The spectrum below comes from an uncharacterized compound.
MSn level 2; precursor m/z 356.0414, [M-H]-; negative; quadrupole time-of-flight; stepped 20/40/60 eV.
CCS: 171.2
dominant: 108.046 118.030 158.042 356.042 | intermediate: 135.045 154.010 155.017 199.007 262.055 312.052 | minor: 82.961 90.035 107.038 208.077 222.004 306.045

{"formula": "C15H13F2NO5S", "smiles": "S(=O)(=O)(Nc1ccccc1OC(F)F)c1cc(C(=O)O)ccc1C", "name": "3-{[2-(difluoromethoxy)phenyl]sulfamoyl}-4-methylbenzoic acid"}
